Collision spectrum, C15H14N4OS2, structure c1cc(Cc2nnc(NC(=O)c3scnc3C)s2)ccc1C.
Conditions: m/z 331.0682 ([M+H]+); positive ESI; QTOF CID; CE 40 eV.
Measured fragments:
{"peak_list": [[73.011, 11], [100.022, 100, "C4H6NS+"], [105.070, 19, "C8H9+"], [126.001, 3, "C5H4NOS+"], [139.992, 5, "C4H2N3OS+"], [232.054, 24, "C11H10N3OS+"], [304.057, 3]]}
